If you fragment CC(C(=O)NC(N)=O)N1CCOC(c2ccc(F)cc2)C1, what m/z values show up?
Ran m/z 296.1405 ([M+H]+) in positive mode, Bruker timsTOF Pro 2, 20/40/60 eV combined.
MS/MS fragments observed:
       m/z    rel_int
=====================
   70.0656       0.11
  109.0455       0.14
  135.0489       0.14
  146.0423       0.25
  148.0568       0.24
  150.0722       0.63
  164.0874       0.11
  181.0904       0.25
  208.1140       0.42
  251.1194       0.19
  253.1350       0.27
  279.1145       1.00
